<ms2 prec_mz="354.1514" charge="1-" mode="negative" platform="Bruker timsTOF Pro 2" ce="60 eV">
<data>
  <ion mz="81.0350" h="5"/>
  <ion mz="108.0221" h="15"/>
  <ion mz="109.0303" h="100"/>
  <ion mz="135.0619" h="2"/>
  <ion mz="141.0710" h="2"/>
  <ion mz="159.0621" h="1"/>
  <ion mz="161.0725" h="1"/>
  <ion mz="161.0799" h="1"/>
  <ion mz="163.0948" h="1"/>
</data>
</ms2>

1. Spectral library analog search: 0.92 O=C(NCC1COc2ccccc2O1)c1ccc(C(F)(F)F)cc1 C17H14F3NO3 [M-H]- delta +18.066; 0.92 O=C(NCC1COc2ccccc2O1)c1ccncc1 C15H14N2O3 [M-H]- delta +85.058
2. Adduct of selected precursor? [M-H]-
3. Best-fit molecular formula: C21H22FNO3
4. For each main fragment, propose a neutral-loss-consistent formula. 108.0221 C6H4O2-, 81.0350 C5H5O-
5. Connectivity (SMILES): O=C(NCC1COc2ccccc2O1)C1(c2cccc(F)c2)CCCC1
